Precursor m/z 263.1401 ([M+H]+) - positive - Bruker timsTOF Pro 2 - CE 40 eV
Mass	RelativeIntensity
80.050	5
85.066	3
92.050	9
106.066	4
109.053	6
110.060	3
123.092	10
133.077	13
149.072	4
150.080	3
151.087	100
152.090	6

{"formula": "C14H18N2O3", "smiles": "C1CN(C(=O)C2CCOCC2)c2ccc(C)nc2O1"}
